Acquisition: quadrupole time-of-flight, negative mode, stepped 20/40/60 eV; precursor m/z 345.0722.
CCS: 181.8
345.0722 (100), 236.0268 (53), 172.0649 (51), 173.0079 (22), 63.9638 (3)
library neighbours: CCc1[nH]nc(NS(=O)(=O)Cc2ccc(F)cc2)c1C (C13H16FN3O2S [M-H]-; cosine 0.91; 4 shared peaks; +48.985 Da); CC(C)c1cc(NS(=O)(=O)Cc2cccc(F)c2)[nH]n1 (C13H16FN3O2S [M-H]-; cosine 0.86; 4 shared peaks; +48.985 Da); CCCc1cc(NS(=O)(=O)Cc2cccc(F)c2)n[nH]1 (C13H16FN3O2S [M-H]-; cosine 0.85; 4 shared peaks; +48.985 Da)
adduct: [M-H]-
formula: C17H15FN2O3S
fragments: 236.0268 C10H8N2O3S-; 173.0079 C7H6FO2S-; 63.9638 O2S-
name: 5-{[(4-fluorophenyl)methanesulfonyl]methyl}-3-(3-methylphenyl)-1,2,4-oxadiazole
smiles: O=S(=O)(Cc1ccc(F)cc1)Cc1nc(-c2cccc(C)c2)no1
